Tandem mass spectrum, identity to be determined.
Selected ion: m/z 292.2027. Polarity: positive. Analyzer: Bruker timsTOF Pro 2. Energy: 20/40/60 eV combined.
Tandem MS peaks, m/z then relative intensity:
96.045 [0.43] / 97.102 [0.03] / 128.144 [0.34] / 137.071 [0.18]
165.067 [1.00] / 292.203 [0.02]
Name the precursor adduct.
[M+H]+
exact_mass_neutral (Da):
291.1947
Composition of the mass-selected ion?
C16H26N3O2+
Can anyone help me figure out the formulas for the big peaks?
165.067 C8H9N2O2+, 128.144 C8H18N+, 96.045 C5H6NO+
What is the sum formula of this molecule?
C16H25N3O2
Number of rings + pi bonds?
6
Candidate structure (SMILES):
Cc1nc(C)c(CC(=O)N(C)CC2CCCCC2)c(=O)[nH]1
